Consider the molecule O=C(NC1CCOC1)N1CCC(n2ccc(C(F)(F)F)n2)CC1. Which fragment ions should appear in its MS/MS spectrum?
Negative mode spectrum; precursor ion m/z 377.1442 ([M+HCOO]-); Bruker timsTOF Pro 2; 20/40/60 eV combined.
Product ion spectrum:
135.017, 83 [C4H2F3N2-]
218.090, 6 [C9H11F3N3-]
331.139, 100 [C14H18F3N4O2-]
Collision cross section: 185.2
